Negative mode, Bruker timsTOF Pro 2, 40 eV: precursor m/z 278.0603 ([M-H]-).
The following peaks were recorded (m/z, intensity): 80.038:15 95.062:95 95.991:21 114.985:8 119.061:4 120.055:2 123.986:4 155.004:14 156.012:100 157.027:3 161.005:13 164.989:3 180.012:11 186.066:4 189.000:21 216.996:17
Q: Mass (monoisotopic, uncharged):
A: 279.0678
Q: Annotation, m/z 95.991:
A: C4H2NS-
Q: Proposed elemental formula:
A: C12H13N3O3S
Q: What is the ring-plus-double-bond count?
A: 8
Q: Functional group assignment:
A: ester; amide; methoxy; thiophene; pyrazole
Q: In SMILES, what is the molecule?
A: CCc1cc(C(=O)Nc2cc(C(=O)OC)cs2)[nH]n1
